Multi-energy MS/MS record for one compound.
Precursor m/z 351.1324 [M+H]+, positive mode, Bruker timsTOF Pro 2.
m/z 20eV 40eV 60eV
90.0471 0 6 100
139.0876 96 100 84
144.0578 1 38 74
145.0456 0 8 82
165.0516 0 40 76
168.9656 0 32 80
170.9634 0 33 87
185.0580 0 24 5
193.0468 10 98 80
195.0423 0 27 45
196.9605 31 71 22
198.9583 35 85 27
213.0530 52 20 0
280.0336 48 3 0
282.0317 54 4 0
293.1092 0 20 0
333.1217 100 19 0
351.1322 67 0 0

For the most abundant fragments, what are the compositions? 333.1217 C18H16F3N2O+, 213.0530 C11H8F3O+, 195.0423 C11H6F3+, 185.0580 C10H8F3+. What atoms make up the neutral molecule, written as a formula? C18H17F3N2O2. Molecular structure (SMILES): Cc1ccn(C)c(=O)c1NC(=O)C1CC1c1ccccc1C(F)(F)F.
